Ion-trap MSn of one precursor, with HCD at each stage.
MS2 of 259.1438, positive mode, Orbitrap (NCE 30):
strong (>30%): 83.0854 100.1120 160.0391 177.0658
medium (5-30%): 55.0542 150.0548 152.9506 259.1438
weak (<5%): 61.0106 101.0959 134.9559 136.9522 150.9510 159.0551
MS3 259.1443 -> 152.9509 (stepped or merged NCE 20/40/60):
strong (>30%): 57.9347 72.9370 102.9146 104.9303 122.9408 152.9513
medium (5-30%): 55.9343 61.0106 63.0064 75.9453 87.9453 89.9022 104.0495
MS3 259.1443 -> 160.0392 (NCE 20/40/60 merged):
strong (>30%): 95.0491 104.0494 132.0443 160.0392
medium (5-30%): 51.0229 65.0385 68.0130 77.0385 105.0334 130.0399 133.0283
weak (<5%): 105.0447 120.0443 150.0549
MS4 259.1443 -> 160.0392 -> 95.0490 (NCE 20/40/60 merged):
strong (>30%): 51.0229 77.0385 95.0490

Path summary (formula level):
C15H19N2O2+ -(C6H13N)-> C9H6NO2+
{"adduct": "[M+H-H2O]+", "formula": "C15H20N2O3", "smiles": "CC(C)(O)C(C)(C)NC(=O)Cc1noc2ccccc12"}
